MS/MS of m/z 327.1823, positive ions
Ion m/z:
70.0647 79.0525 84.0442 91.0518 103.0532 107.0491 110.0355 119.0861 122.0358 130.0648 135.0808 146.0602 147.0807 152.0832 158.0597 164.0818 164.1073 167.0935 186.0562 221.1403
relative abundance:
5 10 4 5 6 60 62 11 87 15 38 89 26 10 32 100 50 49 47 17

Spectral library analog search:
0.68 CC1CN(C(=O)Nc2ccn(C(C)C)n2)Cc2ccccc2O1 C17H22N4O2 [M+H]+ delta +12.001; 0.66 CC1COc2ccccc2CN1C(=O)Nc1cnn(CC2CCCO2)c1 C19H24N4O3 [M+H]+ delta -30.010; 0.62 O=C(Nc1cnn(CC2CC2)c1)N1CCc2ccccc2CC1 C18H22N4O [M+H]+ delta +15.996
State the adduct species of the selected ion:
[M+H]+
What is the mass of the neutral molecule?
326.1743
Which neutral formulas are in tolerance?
C11H22N10S (+0.2 ppm), C18H22N4O2 (+2.3 ppm), C13H23ClN8 (+4.9 ppm), C13H28FN2O4P (-6.3 ppm), C17H26O6 (+6.4 ppm); 33 CHNOPSFCl formulas within 10 ppm
What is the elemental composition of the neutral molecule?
C18H22N4O2
Precursor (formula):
C18H23N4O2+
Identify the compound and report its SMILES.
c1(NC(=O)N2Cc3ccccc3OCC2C)cnn(C2CCC2)c1
Instrument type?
Bruker timsTOF Pro 2
Energy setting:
40 eV
CCS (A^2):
183.8
